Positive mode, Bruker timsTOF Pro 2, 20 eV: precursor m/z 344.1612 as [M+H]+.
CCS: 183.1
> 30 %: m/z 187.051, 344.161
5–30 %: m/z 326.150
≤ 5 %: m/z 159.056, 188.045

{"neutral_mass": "343.1532", "formula": "C18H21N3O4", "neutral_losses": "H2O (water) to 326.150", "smiles": "Cc1nc(-c2cccc(C(=O)N3CCCC(CCC(=O)O)C3)c2)no1"}
